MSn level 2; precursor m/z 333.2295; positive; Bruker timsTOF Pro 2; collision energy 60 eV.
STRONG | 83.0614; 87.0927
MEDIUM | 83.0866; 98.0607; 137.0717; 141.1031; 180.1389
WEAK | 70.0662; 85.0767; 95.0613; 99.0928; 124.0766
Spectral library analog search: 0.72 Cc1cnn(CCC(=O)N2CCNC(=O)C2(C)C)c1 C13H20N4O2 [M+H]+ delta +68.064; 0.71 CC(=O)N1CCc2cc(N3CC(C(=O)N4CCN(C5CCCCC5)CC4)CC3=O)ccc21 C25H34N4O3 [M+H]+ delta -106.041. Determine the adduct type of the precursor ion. [M+H]+. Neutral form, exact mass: 332.2212. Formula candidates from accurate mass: C16H33N2O3P (-2.0 ppm), C18H28N4O2 (+3.0 ppm), C13H26F2N8 (-7.9 ppm), C15H29F5N2 (-8.6 ppm), C23H28N2 (-9.1 ppm); 14 CHNOPSFCl formulas within 10 ppm. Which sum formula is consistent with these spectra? C18H28N4O2. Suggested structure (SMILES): Cc1cnn(CCC(=O)N2CCN(C(=O)C3CCCCC3)CC2)c1. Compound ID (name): 1-(4-cyclohexanecarbonylpiperazin-1-yl)-3-(4-methyl-1H-pyrazol-1-yl)propan-1-one.
